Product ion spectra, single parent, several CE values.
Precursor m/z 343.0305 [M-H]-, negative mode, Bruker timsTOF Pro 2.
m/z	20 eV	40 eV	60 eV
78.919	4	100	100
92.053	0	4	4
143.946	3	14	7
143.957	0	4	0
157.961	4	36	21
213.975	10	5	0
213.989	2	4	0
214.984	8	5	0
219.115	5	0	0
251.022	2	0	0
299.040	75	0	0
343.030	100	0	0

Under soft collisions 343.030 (C13H16BrN2O4-) leads; under hard collisions 78.919 (Br-) leads.
Assign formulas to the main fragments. 299.040 C12H16BrN2O2-, 213.975 C7H7BrN2O-, 157.961 C5H5BrN-, 143.946 C4H3BrN-, 78.919 Br-. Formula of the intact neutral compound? C13H17BrN2O4. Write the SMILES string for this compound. Cn1cc(Br)cc1C(=O)N(CC(=O)O)C1CCOCC1.
